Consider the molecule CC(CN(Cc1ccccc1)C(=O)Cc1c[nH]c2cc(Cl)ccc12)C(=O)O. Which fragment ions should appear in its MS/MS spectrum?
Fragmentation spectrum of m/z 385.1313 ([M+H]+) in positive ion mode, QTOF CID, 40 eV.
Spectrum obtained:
164.0265 [1.000] 91.0548 [0.952] 254.0738 [0.523] 219.1040 [0.285] 218.0967 [0.253] 120.0813 [0.130]
CCS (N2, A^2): 191.1
